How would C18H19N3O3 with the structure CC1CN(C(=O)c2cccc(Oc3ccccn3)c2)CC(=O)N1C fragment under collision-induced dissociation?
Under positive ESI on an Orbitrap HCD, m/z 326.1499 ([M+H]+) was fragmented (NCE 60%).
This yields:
1) (170.0602,100%) C11H8NO+
2) (198.0551,12%) C12H8NO2+
3) (72.0808,6%) C4H10N+
4) (216.0658,4%) C12H10NO3+
5) (142.0653,4%) C10H8N+
6) (115.0543,3%)
7) (188.0709,3%) C11H10NO2+
8) (141.0573,2%) C10H7N+
